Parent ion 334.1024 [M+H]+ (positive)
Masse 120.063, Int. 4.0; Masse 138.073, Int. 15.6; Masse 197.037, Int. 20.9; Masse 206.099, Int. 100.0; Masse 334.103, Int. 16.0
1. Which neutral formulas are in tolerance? C14H10F3N7 (+0.4 ppm), C15H18ClF2NO3 (+2.4 ppm), C13H14F3N3O4 (+4.5 ppm), C13H20FN3O2S2 (-8.9 ppm); 72 CHNOPSFCl formulas within 10 ppm
2. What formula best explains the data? C15H18ClF2NO3
3. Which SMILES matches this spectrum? O=C(CCCOc1ccccc1Cl)N1CC(F)(F)CC1CO
4. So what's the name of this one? 4-(2-chlorophenoxy)-1-[4,4-difluoro-2-(hydroxymethyl)pyrrolidin-1-yl]butan-1-one
5. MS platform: Bruker timsTOF Pro 2
6. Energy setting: 20 eV
7. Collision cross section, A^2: 170.5
